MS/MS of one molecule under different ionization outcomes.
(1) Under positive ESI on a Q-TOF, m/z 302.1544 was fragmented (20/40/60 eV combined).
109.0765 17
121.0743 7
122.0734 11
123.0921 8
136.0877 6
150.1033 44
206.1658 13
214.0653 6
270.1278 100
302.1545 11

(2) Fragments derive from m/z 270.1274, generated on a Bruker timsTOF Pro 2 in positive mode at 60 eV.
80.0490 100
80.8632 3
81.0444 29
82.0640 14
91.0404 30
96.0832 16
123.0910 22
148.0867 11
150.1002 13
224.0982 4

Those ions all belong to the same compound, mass 301.1471 from 302.1544 as [M+H]+, 301.1463 from 270.1274 as [M+H-CH3OH]+.
formula: C13H23N3O3S
fragments: from the [M+H]+ precursor, 270.1278 C12H20N3O2S+; 214.0653 C8H12N3O2S+; 150.1033 C8H12N3+; 123.0921 C7H11N2+; 109.0765 C6H9N2+
smiles: C1Cc2c(cnn2C)CN(S(=O)(=O)CC(C)(C)OC)C1
